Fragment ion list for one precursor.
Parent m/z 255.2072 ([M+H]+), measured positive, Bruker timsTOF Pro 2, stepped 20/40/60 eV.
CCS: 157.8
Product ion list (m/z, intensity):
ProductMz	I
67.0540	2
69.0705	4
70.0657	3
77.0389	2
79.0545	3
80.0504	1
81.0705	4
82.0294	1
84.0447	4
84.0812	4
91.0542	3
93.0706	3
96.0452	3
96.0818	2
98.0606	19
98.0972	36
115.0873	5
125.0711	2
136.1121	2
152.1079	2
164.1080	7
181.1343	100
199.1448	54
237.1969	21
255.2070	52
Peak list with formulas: 237.1969 C14H25N2O+, 199.1448 C10H19N2O2+, 181.1343 C10H17N2O+, 164.1080 C10H14NO+, 115.0873 C5H11N2O+, 98.0972 C6H12N+, 98.0606 C5H8NO+, 81.0705 C6H9+. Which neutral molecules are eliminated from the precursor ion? H2O (water) to 237.1969, C4H8 (butene) to 199.1448. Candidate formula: C14H26N2O2. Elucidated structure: CC(C)(C)N1CC(CNCC2(O)CCC2)CC1=O.
